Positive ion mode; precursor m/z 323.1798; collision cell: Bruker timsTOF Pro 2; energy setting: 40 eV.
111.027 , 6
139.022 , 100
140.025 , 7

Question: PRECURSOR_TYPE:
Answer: [M+H]+
Question: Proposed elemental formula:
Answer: C17H26N2O2S
Question: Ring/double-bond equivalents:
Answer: 6
Question: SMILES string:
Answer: Cc1scc(C(=O)N2CCC(C3CC(N)CCO3)CC2)c1C
